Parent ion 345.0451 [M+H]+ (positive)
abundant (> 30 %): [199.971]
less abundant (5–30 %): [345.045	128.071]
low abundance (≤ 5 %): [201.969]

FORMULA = C13H17BrN2O4
PRECURSOR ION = C13H18BrN2O4+
SMILES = CCn1cc(Br)cc1C(=O)N1CCOC(CC(=O)O)C1
NAME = 2-[4-(4-bromo-1-ethyl-1H-pyrrole-2-carbonyl)morpholin-2-yl]acetic acid
INSTRUMENT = Bruker timsTOF Pro 2
COLLISION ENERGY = 20 eV
CCS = 168.0
